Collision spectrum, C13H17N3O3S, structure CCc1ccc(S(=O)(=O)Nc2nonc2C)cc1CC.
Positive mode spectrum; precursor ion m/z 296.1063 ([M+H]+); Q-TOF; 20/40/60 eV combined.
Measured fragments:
(77.039, 18) C6H5+
(79.054, 18)
(91.055, 35) C7H7+
(103.055, 17) C8H7+
(105.070, 100) C8H9+
(115.055, 3) C9H7+
(117.070, 6) C9H9+
(131.086, 5) C10H11+
(133.102, 73) C10H13+
(161.108, 15)
(197.064, 67) C10H13O2S+
(199.058, 4)
(221.075, 2)
(239.085, 15)
(278.097, 2) C13H16N3O2S+
(296.107, 16) C13H18N3O3S+
CCS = 169.3
